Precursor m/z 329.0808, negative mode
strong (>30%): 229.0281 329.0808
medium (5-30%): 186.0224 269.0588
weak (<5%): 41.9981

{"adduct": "[M-H]-", "neutral_mass": "330.0886", "candidate_formulas": "C8H19ClN6O4S (+1.1 ppm), C13H18N2O6S (-1.5 ppm), C9H14F4N6OS (-1.6 ppm), C13H15F5O4 (-2.9 ppm), C21H14O4 (-3.4 ppm); 41 CHNOPSFCl formulas within 5 ppm", "formula": "C13H18N2O6S", "fragments": "269.0588 C11H13N2O4S-; 229.0281 C8H9N2O4S-; 186.0224 C7H8NO3S-", "rdbe": "6", "smiles": "COc1ccc(S(=O)(=O)NC(C)(C)CC(=O)O)cc1C(N)=O", "instrument": "Orbitrap ID-X", "collision_energy": "NCE 20"}
